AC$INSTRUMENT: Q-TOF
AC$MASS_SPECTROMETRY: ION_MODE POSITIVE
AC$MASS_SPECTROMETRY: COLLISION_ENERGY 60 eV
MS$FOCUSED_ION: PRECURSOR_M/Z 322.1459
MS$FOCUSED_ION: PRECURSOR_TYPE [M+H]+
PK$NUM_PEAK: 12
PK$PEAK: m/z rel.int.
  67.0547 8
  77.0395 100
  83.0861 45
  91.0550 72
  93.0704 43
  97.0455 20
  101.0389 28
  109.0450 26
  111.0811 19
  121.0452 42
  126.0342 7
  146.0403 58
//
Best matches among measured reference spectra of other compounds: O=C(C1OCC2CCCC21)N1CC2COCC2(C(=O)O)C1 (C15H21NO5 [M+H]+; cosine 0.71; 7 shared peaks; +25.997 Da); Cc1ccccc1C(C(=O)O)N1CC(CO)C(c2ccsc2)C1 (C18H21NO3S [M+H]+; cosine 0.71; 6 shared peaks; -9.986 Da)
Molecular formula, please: C17H20FNO4
Substructures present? carboxylic acid; amide; benzene ring; aryl fluoride
Identify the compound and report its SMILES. O=C(O)C(CNC(=O)C12CCCC1OCC2)c1ccc(F)cc1
